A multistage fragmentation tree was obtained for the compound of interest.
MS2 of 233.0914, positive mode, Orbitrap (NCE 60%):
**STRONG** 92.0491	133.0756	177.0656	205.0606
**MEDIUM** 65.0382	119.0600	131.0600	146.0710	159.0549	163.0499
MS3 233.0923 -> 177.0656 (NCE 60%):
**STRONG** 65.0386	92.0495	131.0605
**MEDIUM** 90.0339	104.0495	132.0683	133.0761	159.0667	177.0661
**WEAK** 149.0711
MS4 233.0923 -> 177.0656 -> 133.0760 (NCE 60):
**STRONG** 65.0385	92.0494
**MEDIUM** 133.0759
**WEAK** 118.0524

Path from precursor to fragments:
C12H13N2O3+ -(C3H4O)-> C9H9N2O2+ -(CO2)-> C8H9N2+
adduct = [M+H]+
formula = C12H12N2O3
smiles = CCn1c(=O)c(C)nc2cc(C(=O)O)ccc21
